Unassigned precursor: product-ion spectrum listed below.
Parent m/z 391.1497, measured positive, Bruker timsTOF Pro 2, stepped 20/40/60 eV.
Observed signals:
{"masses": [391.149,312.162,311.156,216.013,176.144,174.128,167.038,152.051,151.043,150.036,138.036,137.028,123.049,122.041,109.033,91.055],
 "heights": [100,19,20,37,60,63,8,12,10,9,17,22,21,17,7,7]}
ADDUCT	[M+H]+
FORMULA	C20H23FN2O3S
SMILES	CS(=O)(=O)Nc1ccc(F)cc1C(=O)N1CCC(Cc2ccccc2)CC1
